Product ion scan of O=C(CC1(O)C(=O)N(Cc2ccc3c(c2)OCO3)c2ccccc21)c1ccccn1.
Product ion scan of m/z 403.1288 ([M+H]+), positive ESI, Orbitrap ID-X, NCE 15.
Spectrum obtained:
403.1283: 11 = C23H19N2O5+
385.1178: 100 = C23H17N2O4+
263.0809: 2 = C16H11N2O2+
135.0434: 22 = C8H7O2+
122.0593: 11 = C7H8NO+
